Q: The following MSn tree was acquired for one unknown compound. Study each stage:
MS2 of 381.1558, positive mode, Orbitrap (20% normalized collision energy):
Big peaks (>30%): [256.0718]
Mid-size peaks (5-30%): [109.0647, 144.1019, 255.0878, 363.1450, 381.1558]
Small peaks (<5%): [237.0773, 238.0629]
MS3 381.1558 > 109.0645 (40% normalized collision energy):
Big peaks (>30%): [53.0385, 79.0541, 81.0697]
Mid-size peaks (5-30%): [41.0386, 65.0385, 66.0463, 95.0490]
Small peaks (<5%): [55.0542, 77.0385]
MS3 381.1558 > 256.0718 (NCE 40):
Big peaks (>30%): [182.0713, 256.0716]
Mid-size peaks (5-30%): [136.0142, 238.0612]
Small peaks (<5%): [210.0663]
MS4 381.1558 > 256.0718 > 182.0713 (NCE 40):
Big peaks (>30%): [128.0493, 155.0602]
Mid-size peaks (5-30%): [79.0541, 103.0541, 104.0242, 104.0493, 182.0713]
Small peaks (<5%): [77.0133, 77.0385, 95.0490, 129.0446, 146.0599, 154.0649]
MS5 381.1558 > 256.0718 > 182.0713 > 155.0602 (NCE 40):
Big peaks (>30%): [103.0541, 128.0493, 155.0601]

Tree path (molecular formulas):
C20H21N4O4+ -(C13H12N4O3)-> C7H9O+
ADDUCT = [M+H]+
FORMULA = C20H20N4O4
SMILES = O=C(NC1CCCCC1C(=O)O)c1c[nH]n2c(=O)cc(-c3ccccc3)nc12
